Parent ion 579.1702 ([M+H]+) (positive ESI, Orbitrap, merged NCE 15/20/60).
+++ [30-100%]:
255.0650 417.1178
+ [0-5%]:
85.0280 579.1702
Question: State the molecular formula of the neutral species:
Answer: C27H30O14
Question: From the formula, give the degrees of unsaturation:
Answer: 13
Question: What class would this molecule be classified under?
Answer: Flavonoids
Question: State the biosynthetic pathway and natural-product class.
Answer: Shikimates and Phenylpropanoids; Flavonoids; Flavones
Question: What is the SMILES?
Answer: O=c1cc(-c2ccccc2)oc2cc(OC3OC(COC4OC(CO)C(O)C(O)C4O)C(O)C(O)C3O)cc(O)c12
Question: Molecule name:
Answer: Chrysin 7-O-beta-gentiobioside
Question: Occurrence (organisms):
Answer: Spartium junceum
